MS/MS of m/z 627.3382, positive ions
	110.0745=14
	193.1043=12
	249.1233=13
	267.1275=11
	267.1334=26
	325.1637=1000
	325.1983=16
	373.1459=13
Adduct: [2M+Na]+
Formula: C16H22N4O2
Fragments: 325.1637 C16H22N4NaO2+
Smiles: N1(C(=O)C2CCC(=O)N(c3cnn(C)c3)C2)CC(C2CC2)C1
Name: 5-(3-cyclopropylazetidine-1-carbonyl)-1-(1-methyl-1H-pyrazol-4-yl)piperidin-2-one
Instrument: Bruker timsTOF Pro 2
Collision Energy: 60 eV
Ccs: 245.0
